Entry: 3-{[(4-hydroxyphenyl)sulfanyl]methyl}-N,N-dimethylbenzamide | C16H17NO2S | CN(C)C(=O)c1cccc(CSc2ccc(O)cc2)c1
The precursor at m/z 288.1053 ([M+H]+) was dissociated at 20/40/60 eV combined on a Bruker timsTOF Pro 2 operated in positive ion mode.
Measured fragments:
(72.046, 11) (C3H6NO+)
(89.040, 18) (C7H5+)
(90.048, 50) (C7H6+)
(91.055, 46) (C7H7+)
(118.043, 51) (C8H6O+)
(119.050, 91) (C8H7O+)
(149.006, 2) (C8H5OS+)
(162.092, 100) (C10H12NO+)
(163.100, 94) (C10H13NO+)
(243.048, 7) (C14H11O2S+)
(288.106, 76) (C16H18NO2S+)
Ion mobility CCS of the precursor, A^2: 163.0
